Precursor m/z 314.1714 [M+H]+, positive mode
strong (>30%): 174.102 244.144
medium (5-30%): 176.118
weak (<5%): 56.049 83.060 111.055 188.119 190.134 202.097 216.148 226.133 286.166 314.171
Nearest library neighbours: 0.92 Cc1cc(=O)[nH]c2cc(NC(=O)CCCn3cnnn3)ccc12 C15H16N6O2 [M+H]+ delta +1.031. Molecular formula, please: C15H19N7O. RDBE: 10. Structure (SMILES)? CC(C)c1nc2ccc(NC(=O)CCCn3cnnn3)cc2[nH]1. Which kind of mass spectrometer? Orbitrap ID-X. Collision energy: 30% (normalized).
